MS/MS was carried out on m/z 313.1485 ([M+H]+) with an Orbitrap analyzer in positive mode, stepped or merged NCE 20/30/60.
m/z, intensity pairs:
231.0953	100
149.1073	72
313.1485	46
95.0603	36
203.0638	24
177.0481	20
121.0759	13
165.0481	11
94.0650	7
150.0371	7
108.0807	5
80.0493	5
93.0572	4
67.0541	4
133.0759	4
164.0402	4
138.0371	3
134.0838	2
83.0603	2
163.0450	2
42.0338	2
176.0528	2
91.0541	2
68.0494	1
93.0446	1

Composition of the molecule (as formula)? C17H20N4S
Report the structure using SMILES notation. Cc1cccc2sc(N3CCCCC3c3cnn(C)c3)nc12
